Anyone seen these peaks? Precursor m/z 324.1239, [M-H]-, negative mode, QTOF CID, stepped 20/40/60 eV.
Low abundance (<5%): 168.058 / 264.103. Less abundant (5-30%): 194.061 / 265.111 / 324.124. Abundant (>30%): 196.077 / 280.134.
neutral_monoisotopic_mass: 325.1314
Write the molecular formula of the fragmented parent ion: C19H18NO4-
Identify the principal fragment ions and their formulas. 280.134 C18H18NO2-, 265.111 C17H15NO2-, 196.077 C13H10NO-
Calculated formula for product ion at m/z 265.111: C17H15NO2-
Which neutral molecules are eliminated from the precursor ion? CO2 (carbon dioxide) to 280.134
What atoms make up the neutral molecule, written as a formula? C19H19NO4
In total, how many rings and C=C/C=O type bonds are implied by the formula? 11
What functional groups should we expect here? carboxylic acid, amide, methoxy, benzene ring
State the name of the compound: 1-[({4'-methoxy-[1,1'-biphenyl]-4-yl}methyl)carbamoyl]cyclopropane-1-carboxylic acid
Proposed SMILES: COc1ccc(-c2ccc(CNC(=O)C3(C(=O)O)CC3)cc2)cc1
